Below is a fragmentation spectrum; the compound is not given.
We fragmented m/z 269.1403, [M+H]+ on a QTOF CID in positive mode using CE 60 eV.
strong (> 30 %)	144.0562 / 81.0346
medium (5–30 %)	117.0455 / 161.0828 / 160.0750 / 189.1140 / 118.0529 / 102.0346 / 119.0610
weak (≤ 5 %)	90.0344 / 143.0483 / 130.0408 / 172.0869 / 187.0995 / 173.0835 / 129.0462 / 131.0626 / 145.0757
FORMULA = C15H16N4O
SMILES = c1cccc2c(NCc3ccco3)nc(NCC)nc12
